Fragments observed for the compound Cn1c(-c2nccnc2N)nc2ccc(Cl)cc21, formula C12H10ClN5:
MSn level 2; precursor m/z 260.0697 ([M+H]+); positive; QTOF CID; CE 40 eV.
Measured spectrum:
HIGH [30-100%]:
167.0375 [C8H8ClN2+], 204.0328, 233.0594, 260.0704 [C12H11ClN5+]
MID [5-30%]:
94.0406 [C4H4N3+], 152.0140 [C7H5ClN2+], 165.0218 [C8H6ClN2+], 179.0375, 197.0827, 206.0479, 218.0363, 231.0442 [C11H8ClN4+]
CCS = 157.2
